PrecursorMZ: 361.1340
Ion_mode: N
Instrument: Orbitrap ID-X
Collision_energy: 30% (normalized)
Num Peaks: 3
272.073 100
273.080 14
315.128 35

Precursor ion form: [M+HCOO]-. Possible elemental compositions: C16H20N4OS (0.0 ppm), C15H22ClFN2O2 (+1.3 ppm), C18H21ClN2O (+4.9 ppm); 23 CHNOPSFCl formulas within 5 ppm. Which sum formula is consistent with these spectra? C16H20N4OS. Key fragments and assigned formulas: 315.128 C16H19N4OS-, 273.080 C13H13N4OS-. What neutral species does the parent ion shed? CH2O2 (formic acid from the adduct) to 315.128. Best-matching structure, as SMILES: COCCn1c(SC(C)C)nnc1-c1c[nH]c2ccccc12.
